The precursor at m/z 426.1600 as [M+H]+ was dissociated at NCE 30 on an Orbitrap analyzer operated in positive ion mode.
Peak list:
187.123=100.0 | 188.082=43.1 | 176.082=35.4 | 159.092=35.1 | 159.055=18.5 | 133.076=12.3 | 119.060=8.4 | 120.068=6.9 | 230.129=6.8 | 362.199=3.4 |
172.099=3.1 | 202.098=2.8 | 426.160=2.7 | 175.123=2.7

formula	C21H23N5O3S
smiles	Cc1nc2ccccn2c1C(=O)N1CCC(N2c3ccccc3N(C)S2(=O)=O)CC1
